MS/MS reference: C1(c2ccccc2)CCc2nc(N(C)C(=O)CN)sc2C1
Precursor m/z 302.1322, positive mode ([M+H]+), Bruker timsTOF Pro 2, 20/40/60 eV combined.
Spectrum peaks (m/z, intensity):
114.0379 48
126.0256 118
141.0490 667
153.0491 37
245.1111 999
247.1094 72
257.1108 120
302.1324 615
